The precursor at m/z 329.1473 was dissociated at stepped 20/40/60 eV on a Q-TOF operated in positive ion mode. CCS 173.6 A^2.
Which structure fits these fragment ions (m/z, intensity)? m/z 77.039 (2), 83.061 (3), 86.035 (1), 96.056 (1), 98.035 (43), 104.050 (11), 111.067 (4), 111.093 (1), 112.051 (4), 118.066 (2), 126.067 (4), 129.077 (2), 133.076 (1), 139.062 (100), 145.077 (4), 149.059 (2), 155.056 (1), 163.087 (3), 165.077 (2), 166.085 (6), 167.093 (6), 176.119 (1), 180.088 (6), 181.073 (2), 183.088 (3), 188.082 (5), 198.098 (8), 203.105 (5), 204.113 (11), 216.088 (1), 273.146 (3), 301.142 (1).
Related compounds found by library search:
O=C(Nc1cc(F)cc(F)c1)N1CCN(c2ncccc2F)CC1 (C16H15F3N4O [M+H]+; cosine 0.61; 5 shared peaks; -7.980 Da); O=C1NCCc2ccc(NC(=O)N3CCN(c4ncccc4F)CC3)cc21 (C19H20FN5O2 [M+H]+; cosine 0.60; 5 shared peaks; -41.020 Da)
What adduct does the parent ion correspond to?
[M+H]+
Monoisotopic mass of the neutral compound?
328.1396
Which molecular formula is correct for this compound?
C14H16N8O2
Annotate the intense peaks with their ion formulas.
167.093 C7H11N4O+; 139.062 C5H7N4O+; 112.051 C4H6N3O+; 111.067 C4H7N4+; 98.035 C3H4N3O+
Which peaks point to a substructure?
77.039 = phenyl
Propose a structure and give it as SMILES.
C(=O)(C(C)n1nnc(-c2ccccc2)n1)N(C)Cc1n[nH]c(=O)[nH]1
Identify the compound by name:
N-methyl-N-[(5-oxo-4,5-dihydro-1H-1,2,4-triazol-3-yl)methyl]-2-(5-phenyl-2H-1,2,3,4-tetrazol-2-yl)propanamide
